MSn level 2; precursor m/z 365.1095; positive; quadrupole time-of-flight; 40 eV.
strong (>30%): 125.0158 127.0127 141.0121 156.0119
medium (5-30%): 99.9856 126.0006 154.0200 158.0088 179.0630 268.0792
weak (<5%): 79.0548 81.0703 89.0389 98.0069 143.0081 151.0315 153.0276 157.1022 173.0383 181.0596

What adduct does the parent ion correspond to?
[M+H]+
Formula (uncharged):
C18H21ClN2O2S
Q: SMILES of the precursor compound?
COCc1nc(C(=O)NCC2(c3ccc(Cl)cc3)CCCC2)cs1
